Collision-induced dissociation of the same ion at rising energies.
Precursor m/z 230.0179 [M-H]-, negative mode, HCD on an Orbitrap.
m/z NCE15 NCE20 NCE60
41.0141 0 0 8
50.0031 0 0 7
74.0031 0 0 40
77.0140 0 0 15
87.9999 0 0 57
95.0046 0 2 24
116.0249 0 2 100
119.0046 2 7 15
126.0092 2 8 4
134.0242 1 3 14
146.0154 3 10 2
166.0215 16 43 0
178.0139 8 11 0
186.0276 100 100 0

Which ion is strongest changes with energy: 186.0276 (C7H3F3N3-) at the low end, 116.0249 (C6H2N3-) at the high end.
Annotate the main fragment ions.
186.0276 C7H3F3N3-; 166.0215 C7H2F2N3-; 146.0154 C7HFN3-; 116.0249 C6H2N3-
What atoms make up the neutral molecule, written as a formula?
C8H4F3N3O2
SMILES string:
O=C(O)c1nnc2c(C(F)(F)F)cccn12
